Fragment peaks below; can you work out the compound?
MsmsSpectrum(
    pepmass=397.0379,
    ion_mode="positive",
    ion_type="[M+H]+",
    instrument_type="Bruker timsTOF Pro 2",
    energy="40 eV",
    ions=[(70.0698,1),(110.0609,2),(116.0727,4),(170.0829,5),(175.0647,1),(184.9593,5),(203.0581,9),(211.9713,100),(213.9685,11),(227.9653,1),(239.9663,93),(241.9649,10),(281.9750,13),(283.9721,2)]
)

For [M+H]+ the neutral molecule weighs 397.0379 - 1.0073 = 396.0306.
Allowing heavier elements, C16H17BrN2O5 fits at -3.7 ppm (RDBE 9).
The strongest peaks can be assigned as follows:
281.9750 C11H9BrNO3+, loss of C5H9NO2
239.9663 C9H7BrNO2+, loss of C7H11NO3
211.9713 C8H7BrNO+, loss of C8H11NO4
184.9593 C7H6BrO+, loss of C9H12N2O4
170.0829 C8H12NO3+, loss of C8H6BrNO2
Q: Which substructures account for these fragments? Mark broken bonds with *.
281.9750 *C(=O)CCN1C(=O)COc2cc(Br)ccc21
239.9663 *CN1C(=O)COc2cc(Br)ccc21
184.9593 *COc1cc(Br)ccc1*
170.0829 *CCC(=O)N1CCC(C(=O)O)C1
What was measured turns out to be O=C(O)C1CCN(C(=O)CCN2C(=O)COc3cc(Br)ccc32)C1, i.e. C16H17BrN2O5.
